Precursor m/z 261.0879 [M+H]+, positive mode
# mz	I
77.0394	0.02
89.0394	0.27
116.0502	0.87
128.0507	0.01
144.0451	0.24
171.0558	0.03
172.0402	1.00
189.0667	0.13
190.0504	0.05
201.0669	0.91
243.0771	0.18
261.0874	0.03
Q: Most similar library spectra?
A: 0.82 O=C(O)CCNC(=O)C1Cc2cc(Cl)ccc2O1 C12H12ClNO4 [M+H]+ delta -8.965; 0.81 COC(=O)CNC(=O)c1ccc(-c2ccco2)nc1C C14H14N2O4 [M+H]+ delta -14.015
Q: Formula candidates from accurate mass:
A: C13H12N2O4 (+3.5 ppm), C11H9FN6O (-6.0 ppm), C13H12F4O (-6.9 ppm), C13H13ClN4 (-8.7 ppm), C14H13FN2S (+8.8 ppm); 28 CHNOPSFCl formulas within 10 ppm
Q: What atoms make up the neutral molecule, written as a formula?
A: C13H12N2O4
Q: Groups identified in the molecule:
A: carboxylic acid, amide, benzene ring
Q: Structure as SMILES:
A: O=C(O)CCNC(=O)c1coc(-c2ccccc2)n1
Q: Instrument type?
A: Bruker timsTOF Pro 2
Q: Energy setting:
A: stepped 20/40/60 eV
